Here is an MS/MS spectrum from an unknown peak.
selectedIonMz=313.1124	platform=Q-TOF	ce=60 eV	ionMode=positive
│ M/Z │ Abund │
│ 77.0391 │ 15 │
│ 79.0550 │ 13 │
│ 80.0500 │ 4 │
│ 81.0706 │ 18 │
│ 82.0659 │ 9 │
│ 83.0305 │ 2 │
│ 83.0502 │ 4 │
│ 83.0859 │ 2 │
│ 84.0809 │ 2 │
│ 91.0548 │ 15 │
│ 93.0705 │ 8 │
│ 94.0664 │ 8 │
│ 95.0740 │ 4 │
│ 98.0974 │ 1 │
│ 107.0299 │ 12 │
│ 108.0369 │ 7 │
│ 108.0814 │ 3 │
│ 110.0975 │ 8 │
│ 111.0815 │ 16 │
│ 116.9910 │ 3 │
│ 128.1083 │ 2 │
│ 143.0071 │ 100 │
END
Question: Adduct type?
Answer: [M+H]+
Question: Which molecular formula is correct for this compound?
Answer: C15H18ClFN2O2
Question: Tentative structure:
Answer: O=C(NCc1c(F)cccc1Cl)NC1CC12CCOCC2
